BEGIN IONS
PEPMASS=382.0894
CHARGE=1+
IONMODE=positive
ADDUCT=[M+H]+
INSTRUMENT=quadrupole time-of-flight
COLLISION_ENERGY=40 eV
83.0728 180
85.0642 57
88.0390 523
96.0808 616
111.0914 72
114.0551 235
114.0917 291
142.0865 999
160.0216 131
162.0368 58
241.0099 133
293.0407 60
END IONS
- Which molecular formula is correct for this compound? C16H19N3O4S2
- SMILES: O=C(O)CN1CCC(NS(=O)(=O)c2csc(-c3ccccc3)n2)CC1
